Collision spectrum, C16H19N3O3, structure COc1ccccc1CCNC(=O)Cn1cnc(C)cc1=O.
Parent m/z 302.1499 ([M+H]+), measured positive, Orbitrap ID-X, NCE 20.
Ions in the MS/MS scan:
High (above 30% of base peak): 151.050 / 302.150 | Mid (5-30%): 135.081 / 152.107 | Low (below 5%): 141.066
